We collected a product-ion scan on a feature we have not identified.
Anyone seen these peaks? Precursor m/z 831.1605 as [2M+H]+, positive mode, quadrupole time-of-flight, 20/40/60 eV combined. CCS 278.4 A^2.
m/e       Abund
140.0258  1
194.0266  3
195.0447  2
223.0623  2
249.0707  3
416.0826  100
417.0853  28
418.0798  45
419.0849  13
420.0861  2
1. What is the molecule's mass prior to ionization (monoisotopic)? 415.0757
2. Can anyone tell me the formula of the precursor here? C40H37Cl2N6O6S2+
3. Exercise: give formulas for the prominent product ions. 194.0266 C9H8NO2S+
4. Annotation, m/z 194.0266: C9H8NO2S+
5. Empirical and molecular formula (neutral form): C20H18ClN3O3S
6. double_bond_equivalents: 13
7. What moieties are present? lactam; sulfonamide; benzene ring; pyridine; aryl chloride
8. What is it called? N-[1-(2-chlorophenyl)-2-oxopyrrolidin-3-yl]-N-methylisoquinoline-5-sulfonamide
9. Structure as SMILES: CN(C1CCN(c2ccccc2Cl)C1=O)S(=O)(=O)c1cccc2cnccc12
